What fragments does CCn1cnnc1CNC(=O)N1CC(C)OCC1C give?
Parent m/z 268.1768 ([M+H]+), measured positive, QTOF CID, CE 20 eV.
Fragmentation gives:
+++, > 30 %: [153.078]
++, 5–30 %: [110.072, 116.107]
+, ≤ 5 %: [268.178]
CCS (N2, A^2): 165.7
